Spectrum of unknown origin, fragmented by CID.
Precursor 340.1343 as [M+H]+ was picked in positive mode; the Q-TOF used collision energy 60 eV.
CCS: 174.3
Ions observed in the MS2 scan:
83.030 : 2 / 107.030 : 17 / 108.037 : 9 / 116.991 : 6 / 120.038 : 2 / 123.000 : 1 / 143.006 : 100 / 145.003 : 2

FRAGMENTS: 143.006 C7H5ClF+, 108.037 C7H5F+, 107.030 C7H4F+
FORMULA: C15H19ClFN5O
NAME: 1-{1-[(3-chloro-4-fluorophenyl)methyl]-1H-1,2,3,4-tetrazol-5-yl}-3-(methoxymethyl)piperidine
SMILES: COCC1CCCN(c2nnnn2Cc2ccc(F)c(Cl)c2)C1
